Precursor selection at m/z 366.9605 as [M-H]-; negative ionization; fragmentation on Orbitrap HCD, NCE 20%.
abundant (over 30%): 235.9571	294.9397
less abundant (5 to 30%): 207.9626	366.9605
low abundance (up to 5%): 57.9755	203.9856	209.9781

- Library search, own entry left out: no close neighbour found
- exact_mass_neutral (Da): 367.9692
- Write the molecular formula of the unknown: C14H9ClN2O4S2
- Candidate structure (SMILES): O=C(O)CCn1c(O)c(C2=c3cc(Cl)ccc3=NC2=O)sc1=S
